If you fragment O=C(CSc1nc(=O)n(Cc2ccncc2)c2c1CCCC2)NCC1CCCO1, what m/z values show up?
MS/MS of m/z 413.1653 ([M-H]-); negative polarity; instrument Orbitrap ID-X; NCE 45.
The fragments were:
[82.9955,70];[174.0584,100];[179.0277,46] [C8H7N2OS-]
